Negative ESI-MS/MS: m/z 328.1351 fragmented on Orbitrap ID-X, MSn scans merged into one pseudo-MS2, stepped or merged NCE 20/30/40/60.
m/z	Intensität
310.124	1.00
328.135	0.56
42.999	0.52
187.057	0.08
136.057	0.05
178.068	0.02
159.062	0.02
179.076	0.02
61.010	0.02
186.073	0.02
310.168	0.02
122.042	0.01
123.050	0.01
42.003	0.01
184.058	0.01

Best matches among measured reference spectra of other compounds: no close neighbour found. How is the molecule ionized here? [M-H]-. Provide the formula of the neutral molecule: C17H20BNO5. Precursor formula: C17H19BNO5-. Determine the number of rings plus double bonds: 9. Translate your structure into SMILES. O=C(NC(Cc1coc2ccccc12)B(O)O)C1CC2CCC1O2.
